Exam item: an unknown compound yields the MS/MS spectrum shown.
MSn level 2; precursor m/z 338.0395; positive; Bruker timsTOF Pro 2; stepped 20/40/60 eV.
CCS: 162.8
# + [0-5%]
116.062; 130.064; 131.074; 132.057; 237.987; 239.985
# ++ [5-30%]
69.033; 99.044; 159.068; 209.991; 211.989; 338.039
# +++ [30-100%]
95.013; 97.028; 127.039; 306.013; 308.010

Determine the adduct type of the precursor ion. [M+H]+. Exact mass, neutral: 337.0314. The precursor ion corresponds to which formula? C15H17BrNO3+. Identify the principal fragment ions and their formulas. 306.013 C14H13BrNO2+, 127.039 C6H7O3+, 95.013 C5H3O2+. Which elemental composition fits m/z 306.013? C14H13BrNO2+. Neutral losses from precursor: CH4O (methanol) to 306.013. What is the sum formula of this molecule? C15H16BrNO3. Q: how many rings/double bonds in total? 8. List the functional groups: ester, amide, methoxy, benzene ring, aryl bromide. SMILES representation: c12cccc(Br)c1CN(C(=O)C1(C(=O)OC)CC1)CC2. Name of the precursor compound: methyl 1-(8-bromo-1,2,3,4-tetrahydroisoquinoline-2-carbonyl)cyclopropane-1-carboxylate.
